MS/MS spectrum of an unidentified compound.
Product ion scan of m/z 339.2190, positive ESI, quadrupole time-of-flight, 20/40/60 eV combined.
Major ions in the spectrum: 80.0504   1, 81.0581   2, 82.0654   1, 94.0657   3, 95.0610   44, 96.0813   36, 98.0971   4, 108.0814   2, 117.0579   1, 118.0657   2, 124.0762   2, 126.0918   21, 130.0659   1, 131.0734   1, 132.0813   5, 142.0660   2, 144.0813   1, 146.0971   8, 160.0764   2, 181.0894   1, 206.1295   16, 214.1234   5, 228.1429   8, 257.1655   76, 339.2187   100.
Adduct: [M+H]+
Formula: C20H26N4O
Smiles: CC1Cc2ccccc2N1C(=O)C1CCN(Cc2nccn2C)CC1
